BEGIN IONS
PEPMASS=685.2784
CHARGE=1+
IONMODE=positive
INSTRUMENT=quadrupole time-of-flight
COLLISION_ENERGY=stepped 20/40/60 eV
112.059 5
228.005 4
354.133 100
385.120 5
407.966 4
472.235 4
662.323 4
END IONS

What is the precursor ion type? [2M+Na]+. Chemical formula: C19H17N5O. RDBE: 14. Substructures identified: amide, benzene ring. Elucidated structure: Cc1nnnn1-c1ccc(C(=O)N2CC3(CC3)c3ccccc32)cc1.
